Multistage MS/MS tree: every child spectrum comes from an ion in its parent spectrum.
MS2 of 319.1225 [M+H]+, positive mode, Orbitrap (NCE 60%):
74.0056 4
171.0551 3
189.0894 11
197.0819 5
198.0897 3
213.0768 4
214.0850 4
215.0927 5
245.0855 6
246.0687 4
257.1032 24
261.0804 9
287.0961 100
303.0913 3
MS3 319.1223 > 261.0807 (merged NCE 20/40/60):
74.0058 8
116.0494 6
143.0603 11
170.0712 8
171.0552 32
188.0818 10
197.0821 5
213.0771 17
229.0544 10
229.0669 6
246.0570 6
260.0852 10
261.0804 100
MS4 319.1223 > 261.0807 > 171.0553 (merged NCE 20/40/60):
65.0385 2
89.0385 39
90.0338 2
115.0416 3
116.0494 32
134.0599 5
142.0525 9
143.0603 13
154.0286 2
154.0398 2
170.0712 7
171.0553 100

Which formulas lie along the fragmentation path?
C15H19N4O2S+ -(C3H6O)-> C12H13N4OS+
1. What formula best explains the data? C15H18N4O2S
2. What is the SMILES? COc1ccc(NC(C)=O)cc1Nc1nc(SC)ncc1C
